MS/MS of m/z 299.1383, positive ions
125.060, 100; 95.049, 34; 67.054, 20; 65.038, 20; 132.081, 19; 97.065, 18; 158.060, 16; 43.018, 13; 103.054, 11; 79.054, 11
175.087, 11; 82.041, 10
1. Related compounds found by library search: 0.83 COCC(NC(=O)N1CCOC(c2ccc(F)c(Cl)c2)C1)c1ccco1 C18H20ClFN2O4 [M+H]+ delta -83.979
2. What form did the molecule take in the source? [M+H]+
3. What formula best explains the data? C17H18N2O3
4. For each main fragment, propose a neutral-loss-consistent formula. 158.060 C10H8NO+; 132.081 C9H10N+; 125.060 C7H9O2+; 97.065 C6H9O+; 95.049 C6H7O+; 67.054 C5H7+; 65.038 C5H5+; 43.018 C2H3O+
5. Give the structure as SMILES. COCC(NC(=O)c1cc2cccc(C)c2[nH]1)c1ccco1
6. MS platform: Orbitrap ID-X, MSn scans merged into one pseudo-MS2
7. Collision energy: NCE 15/20/40/60 merged
